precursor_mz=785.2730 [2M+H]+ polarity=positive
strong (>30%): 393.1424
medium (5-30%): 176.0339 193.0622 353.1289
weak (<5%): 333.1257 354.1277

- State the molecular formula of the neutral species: C20H19F3N2O3
- Which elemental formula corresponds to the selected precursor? C40H39F6N4O6+
- Fragment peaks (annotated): 393.1424 C20H20F3N2O3+, 176.0339 C9H6NO3+
- Output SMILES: CC(C)(CNC(=O)c1ccc2c(c1)NC(=O)CO2)c1ccc(C(F)(F)F)cc1
- MS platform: Bruker timsTOF Pro 2
- Collision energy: stepped 20/40/60 eV
- CCS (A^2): 259.2
